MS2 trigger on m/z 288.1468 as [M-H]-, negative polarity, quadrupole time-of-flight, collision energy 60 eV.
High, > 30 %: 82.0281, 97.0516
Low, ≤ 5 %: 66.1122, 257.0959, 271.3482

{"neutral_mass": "289.1539", "candidate_formulas": "C14H19N5O2 (+0.7 ppm), C11H20FN5O3 (-3.3 ppm), C9H20ClN9 (+3.7 ppm), C8H21F2N5O4 (-7.2 ppm), C12H18F3N5 (+9.2 ppm); 12 CHNOPSFCl formulas within 10 ppm", "formula": "C14H19N5O2", "fragments": "97.0516 C3H5N4-", "groups": "alcohol, urea, benzene ring", "smiles": "O=C(Nc1ncnn1C)NC(CCCO)c1ccccc1"}
